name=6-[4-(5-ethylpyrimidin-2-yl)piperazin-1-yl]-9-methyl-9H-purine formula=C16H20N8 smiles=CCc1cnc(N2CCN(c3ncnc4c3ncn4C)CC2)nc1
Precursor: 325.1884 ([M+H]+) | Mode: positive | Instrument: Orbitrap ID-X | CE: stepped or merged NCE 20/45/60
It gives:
44.0495 4 C2H6N+
135.0663 3 C6H7N4+
135.0788 4 C7H9N3+
149.0820 5
150.1023 41 C8H12N3+
176.0929 76 C8H10N5+
202.1088 4 C10H12N5+
325.1883 100 C16H21N8+
